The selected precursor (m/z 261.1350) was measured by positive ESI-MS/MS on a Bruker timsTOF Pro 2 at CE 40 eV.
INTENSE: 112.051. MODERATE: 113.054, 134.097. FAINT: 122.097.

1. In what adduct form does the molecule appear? [M+H]+
2. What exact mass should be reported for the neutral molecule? 260.1273
3. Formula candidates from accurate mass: C13H16N4O2 (+1.5 ppm), C12H21ClN2O2 (-5.5 ppm), C8H16F4N4O (+6.5 ppm); 11 CHNOPSFCl formulas within 10 ppm
4. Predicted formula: C13H16N4O2
5. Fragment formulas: 134.097 C9H12N+; 122.097 C8H12N+; 112.051 C4H6N3O+
6. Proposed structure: Cc1ccc(NC(=O)Cn2ncn(C)c2=O)c(C)c1
